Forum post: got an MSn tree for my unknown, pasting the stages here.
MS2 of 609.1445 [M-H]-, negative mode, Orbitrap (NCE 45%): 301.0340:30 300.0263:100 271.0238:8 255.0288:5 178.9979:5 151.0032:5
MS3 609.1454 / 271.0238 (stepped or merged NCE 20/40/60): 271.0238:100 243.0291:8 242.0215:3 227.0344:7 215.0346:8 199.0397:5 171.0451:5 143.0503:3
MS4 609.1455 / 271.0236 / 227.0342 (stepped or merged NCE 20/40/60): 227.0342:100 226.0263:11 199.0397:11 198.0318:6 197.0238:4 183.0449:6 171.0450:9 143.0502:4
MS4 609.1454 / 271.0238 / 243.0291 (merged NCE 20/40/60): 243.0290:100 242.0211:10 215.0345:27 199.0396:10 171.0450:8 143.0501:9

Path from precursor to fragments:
C27H29O16-, minus C13H22O10 gives C14H7O6-, minus CO2 gives C13H7O4-
C27H29O16-, minus C13H22O10 gives C14H7O6-, minus CO gives C13H7O5-
1. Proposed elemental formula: C27H30O16
2. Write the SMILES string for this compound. OC1C(COC2OC(C)C(O)C(O)C2O)OC(Oc2c(-c3ccc(O)c(O)c3)oc3cc(O)cc(O)c3c2=O)C(O)C1O
3. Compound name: RUTIN
